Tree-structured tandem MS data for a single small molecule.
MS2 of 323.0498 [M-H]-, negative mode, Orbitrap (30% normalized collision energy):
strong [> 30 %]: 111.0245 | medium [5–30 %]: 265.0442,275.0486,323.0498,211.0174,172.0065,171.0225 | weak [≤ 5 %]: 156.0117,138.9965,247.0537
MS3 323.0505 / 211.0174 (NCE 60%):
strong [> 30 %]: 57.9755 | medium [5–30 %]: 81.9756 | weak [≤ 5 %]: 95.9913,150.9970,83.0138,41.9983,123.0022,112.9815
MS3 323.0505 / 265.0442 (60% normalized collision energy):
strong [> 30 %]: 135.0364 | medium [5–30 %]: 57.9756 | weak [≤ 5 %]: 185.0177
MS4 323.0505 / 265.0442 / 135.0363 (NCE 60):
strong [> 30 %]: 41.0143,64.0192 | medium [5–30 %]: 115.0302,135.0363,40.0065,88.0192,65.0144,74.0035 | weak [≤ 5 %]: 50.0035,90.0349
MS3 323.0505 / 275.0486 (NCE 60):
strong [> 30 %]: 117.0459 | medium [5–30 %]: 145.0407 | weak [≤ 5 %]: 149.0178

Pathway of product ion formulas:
C14H12FN2O4S-, minus C6H5FO gives C8H7N2O3S-
C14H12FN2O4S-, minus C2H2O2 gives C12H10FN2O2S-
C14H12FN2O4S-, minus CHFO gives C13H11N2O3S-
1. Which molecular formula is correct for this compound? C14H13FN2O4S
2. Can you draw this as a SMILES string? COC(=O)c1sc(NC(=O)COc2ccccc2F)nc1C
